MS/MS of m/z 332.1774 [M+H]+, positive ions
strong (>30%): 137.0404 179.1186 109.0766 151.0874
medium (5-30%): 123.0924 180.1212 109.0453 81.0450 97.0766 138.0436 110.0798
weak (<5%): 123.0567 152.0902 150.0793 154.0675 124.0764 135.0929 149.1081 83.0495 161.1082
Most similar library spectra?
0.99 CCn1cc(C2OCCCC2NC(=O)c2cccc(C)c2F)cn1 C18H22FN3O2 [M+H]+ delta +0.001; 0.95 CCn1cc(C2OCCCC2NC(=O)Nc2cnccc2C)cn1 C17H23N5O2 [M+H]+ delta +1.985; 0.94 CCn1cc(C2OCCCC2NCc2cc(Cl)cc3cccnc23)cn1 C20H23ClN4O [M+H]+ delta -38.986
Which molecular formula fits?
C18H22FN3O2
Write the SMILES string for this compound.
CCn1cc(C2OCCCC2NC(=O)c2cc(C)ccc2F)cn1
What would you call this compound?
N-[(2R,3S)-2-(1-ethyl-1H-pyrazol-4-yl)oxan-3-yl]-2-fluoro-5-methylbenzamide
Instrument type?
Bruker timsTOF Pro 2
Energy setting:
40 eV
Collision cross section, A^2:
180.3
